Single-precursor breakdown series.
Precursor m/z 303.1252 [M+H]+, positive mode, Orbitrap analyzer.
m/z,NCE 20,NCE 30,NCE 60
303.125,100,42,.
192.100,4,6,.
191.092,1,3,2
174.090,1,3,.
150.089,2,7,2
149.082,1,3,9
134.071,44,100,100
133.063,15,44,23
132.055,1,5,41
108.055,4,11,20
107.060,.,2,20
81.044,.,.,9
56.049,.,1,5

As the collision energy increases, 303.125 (C15H16FN4O2+) gives way to 134.071 (C7H8N3+) as the dominant ion.
Q: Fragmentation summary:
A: 134.071 C7H8N3+, 133.063 C7H7N3+, 132.055 C7H6N3+, 108.055 C5H6N3+, 107.060 C6H7N2+
Q: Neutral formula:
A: C15H15FN4O2
Q: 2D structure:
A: O=C(COc1ccc(F)cc1)NC1CN(c2cnccn2)C1
